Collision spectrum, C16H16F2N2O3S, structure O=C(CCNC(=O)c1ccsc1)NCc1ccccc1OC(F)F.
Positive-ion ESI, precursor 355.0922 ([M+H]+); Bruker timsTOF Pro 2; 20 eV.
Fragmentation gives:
strong (>30%): 182.0280
medium (5-30%): 355.0930 [C16H17F2N2O3S+] 228.0833 [C11H12F2NO2+] 174.0733 [C8H10F2NO+] 157.0468 [C8H7F2O+] 140.0173 110.9909
weak (<5%): 184.0242 134.0608
